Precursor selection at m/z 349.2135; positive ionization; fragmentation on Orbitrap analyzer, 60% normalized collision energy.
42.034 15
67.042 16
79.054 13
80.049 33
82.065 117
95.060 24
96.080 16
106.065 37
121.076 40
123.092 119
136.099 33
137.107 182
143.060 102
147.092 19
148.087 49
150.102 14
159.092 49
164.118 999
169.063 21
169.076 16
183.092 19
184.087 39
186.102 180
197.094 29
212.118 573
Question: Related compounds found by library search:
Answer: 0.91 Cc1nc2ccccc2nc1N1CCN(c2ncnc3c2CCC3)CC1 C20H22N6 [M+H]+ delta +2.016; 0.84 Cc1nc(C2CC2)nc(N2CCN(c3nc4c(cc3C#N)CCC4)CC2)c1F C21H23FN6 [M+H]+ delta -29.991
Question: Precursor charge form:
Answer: [M+H]+
Question: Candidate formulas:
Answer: C20H24N6 (-0.1 ppm), C19H28N2O4 (+3.8 ppm), C19H28F4O (-4.0 ppm); 15 CHNOPSFCl formulas within 5 ppm
Question: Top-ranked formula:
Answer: C20H24N6
Question: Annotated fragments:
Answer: 212.118 C13H14N3+, 186.102 C11H12N3+, 164.118 C9H14N3+, 143.060 C9H7N2+, 123.092 C7H11N2+
Question: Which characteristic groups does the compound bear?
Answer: benzene ring; piperazine; pyrimidine
Question: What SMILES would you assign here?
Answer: Cc1nc(C)c(C)c(N2CCN(c3nc4ccccc4nc3C)CC2)n1
